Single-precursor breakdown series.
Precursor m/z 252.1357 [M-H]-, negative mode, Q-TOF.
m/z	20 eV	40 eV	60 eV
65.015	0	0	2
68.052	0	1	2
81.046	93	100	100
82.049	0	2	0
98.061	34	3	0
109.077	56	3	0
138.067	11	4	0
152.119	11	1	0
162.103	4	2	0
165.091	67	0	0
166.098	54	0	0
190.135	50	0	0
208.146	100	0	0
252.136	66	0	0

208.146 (C11H18N3O-) rules the low-energy spectrum, and 81.046 (C4H5N2-) rules the high-energy one.
FRAGMENTS	208.146 C11H18N3O-, 190.135 C11H16N3-, 166.098 C8H12N3O-, 152.119 C8H14N3-, 138.067 C6H8N3O-, 109.077 C6H9N2-, 98.061 C5H8NO-, 81.046 C4H5N2-
FORMULA	C12H19N3O3
SMILES	CCCN(CC(=O)O)C(=O)c1cc(C)nn1CC
